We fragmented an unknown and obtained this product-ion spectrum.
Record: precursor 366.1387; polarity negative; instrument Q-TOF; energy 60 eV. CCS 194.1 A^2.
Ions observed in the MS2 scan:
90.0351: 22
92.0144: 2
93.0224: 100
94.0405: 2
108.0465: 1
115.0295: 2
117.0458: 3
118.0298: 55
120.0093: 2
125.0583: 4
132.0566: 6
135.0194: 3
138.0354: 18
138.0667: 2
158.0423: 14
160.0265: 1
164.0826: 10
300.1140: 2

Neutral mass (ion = [M-H]-): 366.1387 + 1.0073 = 367.1460 Da.
Taking C16H19F2N5O3 from the 73 candidates at 10 ppm (+1.0 ppm error, RDBE 9).
MS2 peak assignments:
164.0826 C8H10N3O-, loss of C8H8F2N2O2
158.0423 C7H6F2NO-, loss of C9H12N4O2
135.0194 C6H3N2O2-, loss of C10H15F2N3O
132.0566 C7H6N3-, loss of C9H12F2N2O3
118.0298 C7H4NO-, loss of C9H14F2N4O2
90.0351 C6H4N-, loss of C10H14F2N4O3
Pieces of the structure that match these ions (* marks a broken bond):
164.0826 *C1CCc2nc(COC)nn2C1
158.0423 *c1ccnc(OCC(F)F)c1
135.0194 *NC(=O)c1ccnc(O*)c1
132.0566 *Cc1nc2n(n1)CC(*)CC2
Verdict: COCc1nc2n(n1)CC(NC(=O)c1ccnc(OCC(F)F)c1)CC2 (formula C16H19F2N5O3).
